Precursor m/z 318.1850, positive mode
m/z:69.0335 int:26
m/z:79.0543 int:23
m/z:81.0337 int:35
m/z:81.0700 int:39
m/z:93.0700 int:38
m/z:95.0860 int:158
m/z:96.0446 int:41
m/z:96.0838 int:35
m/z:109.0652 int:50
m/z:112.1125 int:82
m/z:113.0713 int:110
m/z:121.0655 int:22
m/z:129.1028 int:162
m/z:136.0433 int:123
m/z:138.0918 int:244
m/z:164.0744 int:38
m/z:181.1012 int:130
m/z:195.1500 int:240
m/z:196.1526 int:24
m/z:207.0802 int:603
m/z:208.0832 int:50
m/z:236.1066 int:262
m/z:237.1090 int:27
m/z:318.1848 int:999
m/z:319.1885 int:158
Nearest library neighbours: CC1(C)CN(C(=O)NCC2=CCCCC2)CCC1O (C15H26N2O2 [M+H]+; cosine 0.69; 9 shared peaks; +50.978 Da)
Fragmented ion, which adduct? [M+H]+
So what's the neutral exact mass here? 317.1773
Which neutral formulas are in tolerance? C14H27N3O3S (+1.3 ppm), C19H24FNO2 (-4.4 ppm), C15H28NO4P (+6.7 ppm), C12H26F3N3OS (+9.0 ppm); 20 CHNOPSFCl formulas within 10 ppm
Candidate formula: C14H27N3O3S
Compound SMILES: CCN(CCCNC(=O)N1CC2C(C1)C2(C)C)S(C)(=O)=O
MS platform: Bruker timsTOF Pro 2
Collision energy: 20/40/60 eV combined
CCS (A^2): 173.1
